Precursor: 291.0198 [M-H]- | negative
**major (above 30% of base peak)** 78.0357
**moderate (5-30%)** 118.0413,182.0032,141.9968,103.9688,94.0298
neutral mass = 292.0266
formula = C11H8N4O4S
precursor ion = C11H7N4O4S-
fragments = 141.9968 C5H4NO2S-, 78.0357 C5H4N-
smiles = O=S(=O)(Nc1nnc(-c2ccco2)o1)c1cccnc1
instrument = Bruker timsTOF Pro 2
collision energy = 60 eV
ccs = 162.3
